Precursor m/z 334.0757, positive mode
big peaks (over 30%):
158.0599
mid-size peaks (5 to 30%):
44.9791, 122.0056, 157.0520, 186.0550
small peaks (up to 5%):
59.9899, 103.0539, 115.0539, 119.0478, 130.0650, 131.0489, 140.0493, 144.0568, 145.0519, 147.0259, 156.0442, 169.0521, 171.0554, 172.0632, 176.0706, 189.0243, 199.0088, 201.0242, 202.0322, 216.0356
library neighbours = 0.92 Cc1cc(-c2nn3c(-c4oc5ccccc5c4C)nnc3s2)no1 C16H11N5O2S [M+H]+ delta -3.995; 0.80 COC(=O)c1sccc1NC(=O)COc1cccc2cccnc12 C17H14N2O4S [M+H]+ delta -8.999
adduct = [M+H]+
candidate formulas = C17H11N5OS (0.0 ppm), C13H16FNO6S (+0.6 ppm), C7H15ClF2N7O2P (+0.8 ppm), C10H17F2NO7S (-2.9 ppm), C12H6F3N9 (-4.2 ppm); 37 CHNOPSFCl formulas within 5 ppm
formula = C17H11N5OS
groups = benzene ring, pyridine, furan
smiles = Cc1c(-c2nnc3sc(-c4cccnc4)nn23)oc2ccccc12
name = 3-(3-methyl-1-benzofuran-2-yl)-6-(pyridin-3-yl)[1,2,4]triazolo[3,4-b][1,3,4]thiadiazole
instrument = Orbitrap ID-X
collision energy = 60% (normalized)
